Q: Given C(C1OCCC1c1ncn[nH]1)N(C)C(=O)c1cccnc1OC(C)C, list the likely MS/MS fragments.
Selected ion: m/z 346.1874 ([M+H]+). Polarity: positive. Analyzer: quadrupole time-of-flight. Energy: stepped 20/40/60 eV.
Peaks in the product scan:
strong (>30%): 122.0240 [C6H4NO2+] 152.0824 [C7H10N3O+] 304.1410 [C14H18N5O3+]
medium (5-30%): 94.0294 [C5H4NO+] 110.0717 [C5H8N3+] 183.1245 [C8H15N4O+] 346.1878 [C17H24N5O3+]
weak (<5%): 122.0721 [C6H8N3+] 124.0874 [C6H10N3+] 153.0662 [C7H9N2O2+] 164.0710 [C9H10NO2+] 165.1139 [C8H13N4+]
